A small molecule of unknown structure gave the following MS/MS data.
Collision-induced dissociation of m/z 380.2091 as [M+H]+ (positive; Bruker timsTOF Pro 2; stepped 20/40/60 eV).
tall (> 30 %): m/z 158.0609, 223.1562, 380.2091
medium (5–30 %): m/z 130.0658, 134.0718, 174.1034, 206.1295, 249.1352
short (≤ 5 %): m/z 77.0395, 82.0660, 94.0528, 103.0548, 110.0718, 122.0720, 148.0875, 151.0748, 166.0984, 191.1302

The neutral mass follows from [M+H]+ as 380.2091 - 1.0073 = 379.2018 Da.
Formula: C21H25N5O2, +2.6 ppm, RDBE 12 (one of 43 candidates at 10 ppm).
Breaking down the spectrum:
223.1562 C11H19N4O+, loss of C10H7NO
206.1295 C11H16N3O+, loss of C10H10N2O
174.1034 C10H12N3+, loss of C11H14N2O2
158.0609 C10H8NO+, loss of C11H18N4O
130.0658 C9H8N+, loss of C12H18N4O2; indolylmethyl (quinolinium)
These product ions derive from COC1CC(CNC(=O)c2c(C)[nH]c3ccccc23)N(c2cc(C)ncn2)C1, molecular formula C21H25N5O2.
